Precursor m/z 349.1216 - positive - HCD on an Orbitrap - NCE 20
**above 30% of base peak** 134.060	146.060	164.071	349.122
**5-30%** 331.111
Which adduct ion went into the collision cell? [M+H]+
Give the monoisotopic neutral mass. 348.1144
Top-ranked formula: C17H20N2O4S
Parent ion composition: C17H21N2O4S+
Identify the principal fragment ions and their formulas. 164.071 C9H10NO2+; 146.060 C9H8NO+; 134.060 C8H8NO+
Report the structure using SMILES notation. Cc1ccc(C)c(S(=O)(=O)NCC(Cc2ccccn2)C(=O)O)c1
